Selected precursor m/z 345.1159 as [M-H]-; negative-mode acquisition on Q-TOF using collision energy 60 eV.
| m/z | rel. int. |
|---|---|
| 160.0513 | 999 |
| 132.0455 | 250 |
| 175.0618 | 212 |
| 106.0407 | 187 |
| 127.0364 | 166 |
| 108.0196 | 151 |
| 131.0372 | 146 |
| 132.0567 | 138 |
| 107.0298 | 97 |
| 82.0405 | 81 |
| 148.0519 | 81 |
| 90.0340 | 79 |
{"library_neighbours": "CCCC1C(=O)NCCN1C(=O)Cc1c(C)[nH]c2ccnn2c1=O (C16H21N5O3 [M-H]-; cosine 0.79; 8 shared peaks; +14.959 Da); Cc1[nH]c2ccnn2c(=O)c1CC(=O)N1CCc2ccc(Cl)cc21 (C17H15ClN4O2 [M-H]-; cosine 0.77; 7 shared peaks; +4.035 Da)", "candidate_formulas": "C13H23N4O3PS (+0.9 ppm), C17H16F2N4O2 (-2.8 ppm), C13H24F2O6S (-8.6 ppm); 82 CHNOPSFCl formulas within 10 ppm", "formula": "C17H16F2N4O2", "smiles": "Cc1[nH]c2ccnn2c(=O)c1CC(=O)NCCc1cc(F)cc(F)c1"}
